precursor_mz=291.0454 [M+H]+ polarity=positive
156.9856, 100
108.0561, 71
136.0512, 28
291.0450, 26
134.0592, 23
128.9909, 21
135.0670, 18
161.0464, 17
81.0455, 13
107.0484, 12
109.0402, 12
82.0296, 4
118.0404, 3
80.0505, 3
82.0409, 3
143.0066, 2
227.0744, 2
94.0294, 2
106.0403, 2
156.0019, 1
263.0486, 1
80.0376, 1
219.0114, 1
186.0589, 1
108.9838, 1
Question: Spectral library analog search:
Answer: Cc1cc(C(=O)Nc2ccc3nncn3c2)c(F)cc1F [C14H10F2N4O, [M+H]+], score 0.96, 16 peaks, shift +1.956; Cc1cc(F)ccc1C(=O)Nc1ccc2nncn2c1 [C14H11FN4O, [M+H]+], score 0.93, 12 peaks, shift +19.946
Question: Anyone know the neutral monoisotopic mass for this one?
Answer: 290.0371
Question: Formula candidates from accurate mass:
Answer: C9H16ClFO5S (-3.4 ppm), C13H8ClFN4O (+3.6 ppm), C8H13F3N2O2S2 (+3.7 ppm), C12H9F3O5 (-7.2 ppm), C9H14F3O3PS (+9.6 ppm); 62 CHNOPSFCl formulas within 10 ppm
Question: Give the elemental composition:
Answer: C13H8ClFN4O
Question: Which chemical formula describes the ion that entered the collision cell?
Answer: C13H9ClFN4O+
Question: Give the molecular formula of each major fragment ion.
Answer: 161.0464 C7H5N4O+; 156.9856 C7H3ClFO+; 135.0670 C6H7N4+; 128.9909 C6H3ClF+; 118.0404 C6H4N3+
Question: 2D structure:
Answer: O=C(Nc1ccc2nncn2c1)c1ccc(F)c(Cl)c1
Question: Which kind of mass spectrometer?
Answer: Bruker timsTOF Pro 2
Question: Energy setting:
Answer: 40 eV
Question: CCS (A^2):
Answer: 168.3
